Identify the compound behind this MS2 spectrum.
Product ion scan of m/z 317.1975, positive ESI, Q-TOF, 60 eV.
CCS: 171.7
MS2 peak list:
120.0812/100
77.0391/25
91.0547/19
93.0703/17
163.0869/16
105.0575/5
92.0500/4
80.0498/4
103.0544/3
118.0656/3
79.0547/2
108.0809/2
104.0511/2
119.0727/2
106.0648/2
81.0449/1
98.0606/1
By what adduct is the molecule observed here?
[M+H]+
Composition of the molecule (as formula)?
C17H24N4O2
Elucidated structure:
Cc1cc(C)c(CNC(=O)NCC2CC(=O)N(C3CC3)C2)cn1
